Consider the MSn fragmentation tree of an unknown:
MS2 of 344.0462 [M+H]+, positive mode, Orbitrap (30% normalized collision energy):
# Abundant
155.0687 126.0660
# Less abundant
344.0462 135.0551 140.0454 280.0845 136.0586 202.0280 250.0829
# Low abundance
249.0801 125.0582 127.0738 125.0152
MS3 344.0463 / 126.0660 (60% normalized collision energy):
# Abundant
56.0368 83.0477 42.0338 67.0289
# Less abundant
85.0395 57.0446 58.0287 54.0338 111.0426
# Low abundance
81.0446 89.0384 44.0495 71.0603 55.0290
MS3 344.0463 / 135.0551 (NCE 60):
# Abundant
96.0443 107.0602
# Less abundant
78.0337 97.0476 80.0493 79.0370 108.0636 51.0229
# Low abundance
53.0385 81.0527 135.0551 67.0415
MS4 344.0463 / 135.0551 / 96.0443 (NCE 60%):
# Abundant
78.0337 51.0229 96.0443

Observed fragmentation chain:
C13H15ClN3O4S+, minus C8H7ClO3S gives C5H8N3O+
formula: C13H14ClN3O4S
smiles: COc1ncc(NS(=O)(=O)Cc2cccc(Cl)c2)c(OC)n1
